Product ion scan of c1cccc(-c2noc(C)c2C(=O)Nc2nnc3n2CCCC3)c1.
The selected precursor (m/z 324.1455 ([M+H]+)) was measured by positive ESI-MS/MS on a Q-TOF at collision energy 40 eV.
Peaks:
strong (>30%): 144.0451
medium (5-30%): 139.0985 165.0777 116.0502 77.0389
